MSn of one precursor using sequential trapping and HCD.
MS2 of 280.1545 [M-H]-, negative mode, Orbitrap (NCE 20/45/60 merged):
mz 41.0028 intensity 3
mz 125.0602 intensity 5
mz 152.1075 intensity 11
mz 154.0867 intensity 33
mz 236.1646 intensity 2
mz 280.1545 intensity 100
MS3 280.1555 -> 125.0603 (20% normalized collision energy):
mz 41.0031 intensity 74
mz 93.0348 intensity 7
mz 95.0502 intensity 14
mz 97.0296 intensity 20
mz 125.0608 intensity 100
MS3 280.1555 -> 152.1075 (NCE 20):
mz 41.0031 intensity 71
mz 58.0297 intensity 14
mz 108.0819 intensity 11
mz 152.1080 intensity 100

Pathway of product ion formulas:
C15H22NO4- -(C8H13NO2)-> C7H9O2-
C15H22NO4- -(C6H8O3)-> C9H14NO-
Formula: C15H23NO4
Smiles: O=C(O)C1CC12CCN(C(=O)CCC1CCCO1)CC2
